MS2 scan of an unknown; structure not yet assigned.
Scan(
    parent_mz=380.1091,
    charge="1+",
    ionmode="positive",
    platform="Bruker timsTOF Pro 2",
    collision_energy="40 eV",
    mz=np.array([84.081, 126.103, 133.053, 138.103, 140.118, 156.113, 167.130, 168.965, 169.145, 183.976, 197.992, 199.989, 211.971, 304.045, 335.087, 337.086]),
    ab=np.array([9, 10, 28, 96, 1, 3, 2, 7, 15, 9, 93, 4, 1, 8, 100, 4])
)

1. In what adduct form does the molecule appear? [M+H]+
2. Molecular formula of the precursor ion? C16H23BrN5O+
3. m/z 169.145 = C8H17N4+
4. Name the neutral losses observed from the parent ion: CH3NO (formamide (or NH3 + CO)) to 335.087
5. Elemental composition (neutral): C16H22BrN5O
6. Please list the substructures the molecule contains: amide, tertiary amine, benzene ring, aryl bromide
7. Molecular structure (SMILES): CN(Cc1n[nH]c(C(C)(C)C)n1)C(C(N)=O)c1cccc(Br)c1
